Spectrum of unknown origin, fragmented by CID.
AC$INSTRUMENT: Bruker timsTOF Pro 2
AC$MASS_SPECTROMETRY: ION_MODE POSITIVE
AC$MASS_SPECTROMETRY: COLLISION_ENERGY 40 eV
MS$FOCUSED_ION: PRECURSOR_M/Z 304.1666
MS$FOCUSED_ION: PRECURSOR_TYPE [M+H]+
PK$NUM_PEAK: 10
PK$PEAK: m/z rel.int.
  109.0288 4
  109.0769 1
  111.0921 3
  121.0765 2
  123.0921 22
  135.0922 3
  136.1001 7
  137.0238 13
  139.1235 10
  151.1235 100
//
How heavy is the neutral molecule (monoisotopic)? 303.1583
Determine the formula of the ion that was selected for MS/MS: C16H22N3O3+
Determine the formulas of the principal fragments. 151.1235 C9H15N2+, 139.1235 C8H15N2+, 137.0238 C7H5O3+, 136.1001 C8H12N2+, 123.0921 C7H11N2+, 109.0288 C6H5O2+
Write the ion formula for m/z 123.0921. C7H11N2+
Which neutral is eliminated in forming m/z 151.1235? C7H7NO3
What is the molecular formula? C16H21N3O3
What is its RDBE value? 8
What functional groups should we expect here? amide; phenol; benzene ring; pyrazole
SMILES: CCc1nn(C)c(CC)c1CNC(=O)c1cc(O)cc(O)c1
Name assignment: N-[(3,5-diethyl-1-methyl-1H-pyrazol-4-yl)methyl]-3,5-dihydroxybenzamide
